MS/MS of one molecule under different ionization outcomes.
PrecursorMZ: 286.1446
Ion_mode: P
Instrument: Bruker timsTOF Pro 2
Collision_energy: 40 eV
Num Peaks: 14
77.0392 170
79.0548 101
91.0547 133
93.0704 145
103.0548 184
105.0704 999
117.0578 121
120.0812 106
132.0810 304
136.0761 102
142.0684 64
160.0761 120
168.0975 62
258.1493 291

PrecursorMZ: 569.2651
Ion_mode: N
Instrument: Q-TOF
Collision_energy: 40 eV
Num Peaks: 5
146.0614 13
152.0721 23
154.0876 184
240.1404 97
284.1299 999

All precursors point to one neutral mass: 285.1373 from 286.1446 as [M+H]+; 285.1362 from 569.2651 as [2M-H]-.
Q: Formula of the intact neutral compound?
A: C17H19NO3
Q: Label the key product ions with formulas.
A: from the [2M-H]- precursor, 284.1299 C17H18NO3-, 240.1404 C16H18NO-, 154.0876 C8H12NO2-
Q: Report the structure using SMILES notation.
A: C(=O)(O)C1CC12CCN(C(=O)C1Cc3ccccc31)CC2
